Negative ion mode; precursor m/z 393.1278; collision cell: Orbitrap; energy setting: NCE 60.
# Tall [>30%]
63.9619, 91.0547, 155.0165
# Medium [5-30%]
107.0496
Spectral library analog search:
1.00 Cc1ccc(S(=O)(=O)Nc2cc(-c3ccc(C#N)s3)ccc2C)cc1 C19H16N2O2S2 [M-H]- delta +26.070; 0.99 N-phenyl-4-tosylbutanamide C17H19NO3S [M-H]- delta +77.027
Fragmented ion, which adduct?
[M-H]-
Monoisotopic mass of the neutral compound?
394.1351
Formulas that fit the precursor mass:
C22H22N2O3S (-0.1 ppm), C11H19FN8O7 (-2.5 ppm), C19H20F2N2O5 (+2.7 ppm), C24H23ClO3 (+3.8 ppm); 76 CHNOPSFCl formulas within 5 ppm
Based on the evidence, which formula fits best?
C22H22N2O3S
Which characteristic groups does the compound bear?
sulfonamide, benzene ring
Top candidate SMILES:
Cc1ccc(COc2cccc(C=NNS(=O)(=O)c3ccc(C)cc3)c2)cc1
